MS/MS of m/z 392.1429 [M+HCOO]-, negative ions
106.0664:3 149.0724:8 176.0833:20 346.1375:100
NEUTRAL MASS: 347.1445
CANDIDATE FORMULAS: C18H19F2N3O2 (+0.5 ppm), C10H26FN5O3S2 (-4.1 ppm), C13H28ClFNO4P (+5.3 ppm), C14H15F2N9 (+8.2 ppm); 61 CHNOPSFCl formulas within 10 ppm
FORMULA: C18H19F2N3O2
PRECURSOR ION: C19H20F2N3O4-
FRAGMENTS: 346.1375 C18H18F2N3O2-, 176.0833 C9H10N3O-, 149.0724 C8H9N2O-
SMILES: O=C(CN1CC(O)CC1c1ccc(F)c(F)c1)NCc1cccnc1
NAME: 2-[2-(3,4-difluorophenyl)-4-hydroxypyrrolidin-1-yl]-N-[(pyridin-3-yl)methyl]acetamide
INSTRUMENT: Bruker timsTOF Pro 2
COLLISION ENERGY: 20/40/60 eV combined
CCS: 185.6
